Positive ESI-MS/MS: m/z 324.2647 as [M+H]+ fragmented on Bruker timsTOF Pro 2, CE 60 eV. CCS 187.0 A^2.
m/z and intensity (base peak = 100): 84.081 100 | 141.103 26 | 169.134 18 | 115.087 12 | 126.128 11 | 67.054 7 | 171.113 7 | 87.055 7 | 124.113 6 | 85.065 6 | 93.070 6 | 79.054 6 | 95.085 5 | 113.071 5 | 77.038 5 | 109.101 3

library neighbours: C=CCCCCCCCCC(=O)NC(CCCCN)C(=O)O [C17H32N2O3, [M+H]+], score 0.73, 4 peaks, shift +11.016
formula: C18H33N3O2
fragments: 169.134 C9H17N2O+; 141.103 C7H13N2O+; 126.128 C8H16N+; 115.087 C5H11N2O+; 84.081 C5H10N+
smiles: CC(CCN1CCCC1)NC(=O)NC1CCOC2(CCCC2)C1
